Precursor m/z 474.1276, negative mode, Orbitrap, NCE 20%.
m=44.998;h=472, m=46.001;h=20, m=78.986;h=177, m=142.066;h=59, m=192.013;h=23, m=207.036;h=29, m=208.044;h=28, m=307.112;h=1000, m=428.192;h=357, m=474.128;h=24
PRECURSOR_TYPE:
[M-H]-
Monoisotopic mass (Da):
475.1333
So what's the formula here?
C23H26ClN3O4S
Give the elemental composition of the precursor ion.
C23H25ClN3O4S-
